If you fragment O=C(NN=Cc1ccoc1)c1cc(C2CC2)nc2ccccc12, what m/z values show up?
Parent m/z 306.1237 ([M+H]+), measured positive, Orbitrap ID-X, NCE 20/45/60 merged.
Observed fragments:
306.1236:100[C18H16N3O2+] 278.1290:10[C17H16N3O+] 223.1232:4 213.1023:13[C13H13N2O+] 211.0867:32[C13H11N2O+] 195.0918:12[C13H11N2+] 185.1075:3[C12H13N2+] 184.0996:4[C12H12N2+] 183.0918:3[C12H11N2+] 170.0965:18[C12H12N+] 169.0888:23[C12H11N+] 168.0810:11[C12H10N+] 155.0604:4[C10H7N2+] 141.0447:5[C9H5N2+] 140.0495:5[C10H6N+] 128.0495:3[C9H6N+]
